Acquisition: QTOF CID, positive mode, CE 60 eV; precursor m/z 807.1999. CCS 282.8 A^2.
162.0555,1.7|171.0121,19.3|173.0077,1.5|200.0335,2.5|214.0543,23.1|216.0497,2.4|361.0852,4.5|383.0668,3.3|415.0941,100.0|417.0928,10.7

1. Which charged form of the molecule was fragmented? [2M+Na]+
2. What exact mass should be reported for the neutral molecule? 392.1042
3. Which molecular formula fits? C18H20N2O6S
4. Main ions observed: 361.0852 C17H17N2O5S+; 214.0543 C9H12NO3S+
5. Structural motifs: ester, amide, methoxy, sulfonamide, benzene ring
6. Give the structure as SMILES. COC(=O)c1ccccc1NC(=O)CN(C)S(=O)(=O)c1ccc(OC)cc1
